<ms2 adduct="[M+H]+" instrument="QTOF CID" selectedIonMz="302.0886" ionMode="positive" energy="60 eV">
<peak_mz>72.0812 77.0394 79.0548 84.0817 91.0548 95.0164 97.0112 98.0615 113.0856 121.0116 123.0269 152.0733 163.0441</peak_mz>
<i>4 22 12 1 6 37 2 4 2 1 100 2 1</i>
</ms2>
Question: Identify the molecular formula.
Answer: C13H19NO3S2
Question: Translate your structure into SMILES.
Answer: CC(CS(C)(=O)=O)N(C)C(=O)CSc1ccccc1
Question: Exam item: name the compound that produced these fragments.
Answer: N-(1-methanesulfonylpropan-2-yl)-N-methyl-2-(phenylsulfanyl)acetamide
